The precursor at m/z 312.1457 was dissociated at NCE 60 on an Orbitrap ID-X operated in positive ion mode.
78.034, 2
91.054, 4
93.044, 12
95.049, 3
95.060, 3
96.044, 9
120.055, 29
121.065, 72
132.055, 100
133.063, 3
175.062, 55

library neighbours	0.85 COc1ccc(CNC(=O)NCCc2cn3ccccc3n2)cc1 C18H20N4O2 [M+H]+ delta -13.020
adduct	[M+H]+
formula	C16H17N5O2
fragments	175.062 C8H7N4O+; 133.063 C7H7N3+; 132.055 C7H6N3+; 121.065 C8H9O+; 120.055 C6H6N3+; 91.054 C7H7+
smiles	COc1ccc(CNC(=O)NCc2nnc3ccccn23)cc1
